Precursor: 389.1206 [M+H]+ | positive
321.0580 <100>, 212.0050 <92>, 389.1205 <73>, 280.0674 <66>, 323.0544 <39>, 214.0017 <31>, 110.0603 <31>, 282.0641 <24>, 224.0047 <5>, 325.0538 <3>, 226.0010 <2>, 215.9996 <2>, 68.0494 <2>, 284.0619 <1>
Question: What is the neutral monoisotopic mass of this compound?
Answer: 388.1125
Question: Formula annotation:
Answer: C19H21ClN4OS
Question: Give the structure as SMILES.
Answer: c1(CSc2nnc(-c3ccccc3Cl)n2C2CCCC2)c(C)noc1C
Question: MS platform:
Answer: Bruker timsTOF Pro 2
Question: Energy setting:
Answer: 20 eV
Question: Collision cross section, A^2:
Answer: 189.4
